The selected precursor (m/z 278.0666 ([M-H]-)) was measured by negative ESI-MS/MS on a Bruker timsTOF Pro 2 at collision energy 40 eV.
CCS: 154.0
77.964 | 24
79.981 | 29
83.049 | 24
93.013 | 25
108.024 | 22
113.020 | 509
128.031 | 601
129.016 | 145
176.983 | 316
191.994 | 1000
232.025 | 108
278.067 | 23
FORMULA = C11H15F2NO3S
FRAGMENTS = 191.994 C6H4F2NO2S-; 176.983 C6H3F2O2S-; 113.020 C6H3F2-
GROUPS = alcohol, sulfonamide, benzene ring, aryl fluoride
SMILES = S(=O)(=O)(NC(CC)CCO)c1ccc(F)c(F)c1
